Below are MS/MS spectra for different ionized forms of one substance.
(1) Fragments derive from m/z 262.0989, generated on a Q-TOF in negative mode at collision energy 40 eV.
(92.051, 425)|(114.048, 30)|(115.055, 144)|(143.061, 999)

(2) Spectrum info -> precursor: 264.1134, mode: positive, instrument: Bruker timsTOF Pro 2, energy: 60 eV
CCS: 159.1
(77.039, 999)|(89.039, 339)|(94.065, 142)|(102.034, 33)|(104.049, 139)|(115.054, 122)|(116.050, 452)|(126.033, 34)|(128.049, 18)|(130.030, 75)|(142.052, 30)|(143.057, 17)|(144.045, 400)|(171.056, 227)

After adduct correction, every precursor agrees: 263.1062 from 262.0989 as [M-H]-; 263.1061 from 264.1134 as [M+H]+.
- Proposed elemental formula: C16H13N3O
- What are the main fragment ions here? from the [M-H]- precursor, 143.061 C9H7N2-; 92.051 C6H6N-
- Structure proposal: O=C(Nc1ccccc1)c1c[nH]nc1-c1ccccc1
